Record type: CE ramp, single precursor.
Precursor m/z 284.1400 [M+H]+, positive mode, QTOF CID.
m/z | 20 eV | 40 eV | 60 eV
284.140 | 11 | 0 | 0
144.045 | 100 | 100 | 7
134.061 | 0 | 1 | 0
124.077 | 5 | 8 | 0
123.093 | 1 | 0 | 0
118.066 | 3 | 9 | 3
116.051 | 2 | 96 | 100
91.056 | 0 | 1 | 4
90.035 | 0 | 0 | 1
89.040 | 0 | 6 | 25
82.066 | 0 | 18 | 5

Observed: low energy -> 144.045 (C9H6NO+) base peak; high energy -> 116.051 (C8H6N+) base peak.
1. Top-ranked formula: C16H17N3O2
2. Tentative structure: Cc1noc(C)c1CCNC(=O)c1cccc2[nH]ccc12
